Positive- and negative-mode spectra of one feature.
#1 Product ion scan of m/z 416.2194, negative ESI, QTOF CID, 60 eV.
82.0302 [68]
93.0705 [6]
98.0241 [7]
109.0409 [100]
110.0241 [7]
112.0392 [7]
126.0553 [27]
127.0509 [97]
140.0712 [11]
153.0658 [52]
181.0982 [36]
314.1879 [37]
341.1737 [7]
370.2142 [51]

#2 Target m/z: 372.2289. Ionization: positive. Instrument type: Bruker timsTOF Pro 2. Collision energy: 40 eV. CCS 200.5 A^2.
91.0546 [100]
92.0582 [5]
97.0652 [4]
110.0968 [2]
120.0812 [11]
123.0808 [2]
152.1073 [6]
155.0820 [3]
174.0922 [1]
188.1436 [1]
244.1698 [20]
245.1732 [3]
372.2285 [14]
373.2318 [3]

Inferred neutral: 371.2212 from 416.2194 as [M+HCOO]-; 371.2216 from 372.2289 as [M+H]+
1. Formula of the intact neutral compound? C21H29N3O3
2. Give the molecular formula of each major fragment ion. from the [M+H]+ precursor, 244.1698 C16H22NO+, 152.1073 C9H14NO+, 120.0812 C8H10N+, 97.0652 C6H9O+, 91.0546 C7H7+
3. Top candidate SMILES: O=C1CCC(C(=O)NC2CCOC3(CCN(Cc4ccccc4)CC3)C2)N1
